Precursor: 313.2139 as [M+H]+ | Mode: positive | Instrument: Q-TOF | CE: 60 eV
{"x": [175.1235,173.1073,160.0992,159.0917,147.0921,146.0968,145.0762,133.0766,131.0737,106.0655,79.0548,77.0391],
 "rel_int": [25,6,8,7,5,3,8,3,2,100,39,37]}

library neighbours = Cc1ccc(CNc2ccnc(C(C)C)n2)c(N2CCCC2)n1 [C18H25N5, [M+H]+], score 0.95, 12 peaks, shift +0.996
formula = C17H24N6
groups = pyridine, pyrrolidine, pyrimidine
smiles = Cc1ccc(CNc2ccnc(N(C)C)n2)c(N2CCCC2)n1
name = N2,N2-dimethyl-N4-{[6-methyl-2-(pyrrolidin-1-yl)pyridin-3-yl]methyl}pyrimidine-2,4-diamine
